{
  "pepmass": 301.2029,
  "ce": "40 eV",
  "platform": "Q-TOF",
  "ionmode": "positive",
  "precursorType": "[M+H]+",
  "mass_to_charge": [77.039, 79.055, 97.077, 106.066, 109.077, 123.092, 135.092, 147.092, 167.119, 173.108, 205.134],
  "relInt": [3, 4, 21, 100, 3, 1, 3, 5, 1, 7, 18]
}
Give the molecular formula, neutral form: C17H24N4O. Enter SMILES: C1(c2nc(C)c(C)[nH]2)CC(OC)CN1Cc1cccnc1C.
